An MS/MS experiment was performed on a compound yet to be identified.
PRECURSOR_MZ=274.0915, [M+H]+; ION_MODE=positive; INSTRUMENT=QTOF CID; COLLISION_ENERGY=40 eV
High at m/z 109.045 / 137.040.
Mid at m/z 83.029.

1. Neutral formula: C12H16FNO3S
2. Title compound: N-[2-(ethanesulfonyl)ethyl]-2-fluoro-5-methylbenzamide
3. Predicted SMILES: CCS(=O)(=O)CCNC(=O)c1cc(C)ccc1F
